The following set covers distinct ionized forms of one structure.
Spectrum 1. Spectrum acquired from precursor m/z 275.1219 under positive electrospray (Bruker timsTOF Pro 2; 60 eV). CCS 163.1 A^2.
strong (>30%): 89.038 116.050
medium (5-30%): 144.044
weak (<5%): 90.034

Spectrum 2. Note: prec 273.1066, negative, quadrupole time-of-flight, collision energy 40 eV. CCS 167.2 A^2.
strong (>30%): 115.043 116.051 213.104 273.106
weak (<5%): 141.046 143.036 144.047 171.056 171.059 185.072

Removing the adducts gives 274.1146 from 275.1219 as [M+H]+, 274.1139 from 273.1066 as [M-H]-.
Give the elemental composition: C15H18N2OS. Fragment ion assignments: from the [M+H]+ precursor, 144.044 C9H6NO+, 116.050 C8H6N+. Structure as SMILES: CC1(C)CN(C(=O)c2ccc3[nH]ccc3c2)CCS1. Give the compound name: 5-(2,2-dimethylthiomorpholine-4-carbonyl)-1H-indole.
